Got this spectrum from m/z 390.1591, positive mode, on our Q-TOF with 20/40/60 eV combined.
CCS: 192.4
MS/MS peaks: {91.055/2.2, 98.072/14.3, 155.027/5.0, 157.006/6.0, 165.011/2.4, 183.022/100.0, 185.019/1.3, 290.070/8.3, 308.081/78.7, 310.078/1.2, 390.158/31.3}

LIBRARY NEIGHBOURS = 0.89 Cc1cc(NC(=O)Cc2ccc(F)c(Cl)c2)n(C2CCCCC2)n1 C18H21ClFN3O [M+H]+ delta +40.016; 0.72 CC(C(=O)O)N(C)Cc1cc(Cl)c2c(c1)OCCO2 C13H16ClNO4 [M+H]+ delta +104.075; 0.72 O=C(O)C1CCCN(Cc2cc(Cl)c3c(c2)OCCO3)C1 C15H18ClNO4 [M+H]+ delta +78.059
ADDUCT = [M+H]+
CANDIDATE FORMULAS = C20H24ClN3O3 (+3.1 ppm), C13H18F3N9O2 (-4.5 ppm), C14H25F2NO9 (+5.4 ppm), C17H28ClN3O3S (-5.6 ppm), C13H29ClFN5OS2 (+8.3 ppm); 104 CHNOPSFCl formulas within 10 ppm
FORMULA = C20H24ClN3O3
RDBE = 10
SMILES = C1CCCCC1n1cc(C)c(NC(=O)Cc2cc(Cl)c3c(c2)OCCO3)n1
